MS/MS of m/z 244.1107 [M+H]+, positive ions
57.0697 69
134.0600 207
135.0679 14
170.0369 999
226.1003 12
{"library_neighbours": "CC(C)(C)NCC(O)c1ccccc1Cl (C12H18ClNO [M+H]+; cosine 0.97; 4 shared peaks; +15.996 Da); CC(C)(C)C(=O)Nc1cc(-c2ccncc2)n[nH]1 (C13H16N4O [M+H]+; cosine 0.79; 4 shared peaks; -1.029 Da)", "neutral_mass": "243.1026", "candidate_formulas": "C10H17N3O2S (-3.0 ppm), C12H18ClNO2 (+3.4 ppm), C8H11F2N7 (-4.0 ppm); 8 CHNOPSFCl formulas within 5 ppm", "formula": "C12H18ClNO2", "diagnostic_ions": "57.0697 = butyl cation", "class": "Phenols / Halophenols", "smiles": "CC(C)(C)NCC(O)c1ccc(O)cc1Cl", "name": "Hoku-81", "instrument": "Orbitrap ID-X", "collision_energy": "NCE 30"}
